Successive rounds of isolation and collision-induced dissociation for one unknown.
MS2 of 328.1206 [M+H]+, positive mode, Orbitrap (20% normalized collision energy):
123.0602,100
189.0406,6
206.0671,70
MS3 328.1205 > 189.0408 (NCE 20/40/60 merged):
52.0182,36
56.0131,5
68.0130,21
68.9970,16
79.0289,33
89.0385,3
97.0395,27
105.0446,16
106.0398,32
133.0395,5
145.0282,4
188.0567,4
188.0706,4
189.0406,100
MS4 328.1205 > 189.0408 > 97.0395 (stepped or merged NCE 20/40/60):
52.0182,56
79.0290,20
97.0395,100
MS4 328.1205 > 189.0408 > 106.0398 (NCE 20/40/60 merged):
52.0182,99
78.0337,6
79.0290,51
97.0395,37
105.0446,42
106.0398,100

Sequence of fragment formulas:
C16H15FN5O2+ -(C8H10FN)-> C8H5N4O2+ -(C3HNO2)-> C5H4N3+
1. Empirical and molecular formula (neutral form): C16H14FN5O2
2. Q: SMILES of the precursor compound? CC(NC(=O)Cc1nnc(-c2cnccn2)o1)c1ccc(F)cc1
3. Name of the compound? N-[1-(4-FLUOROPHENYL)ETHYL]-2-[5-(PYRAZIN-2-YL)-1,3,4-OXADIAZOL-2-YL]ACETAMIDE
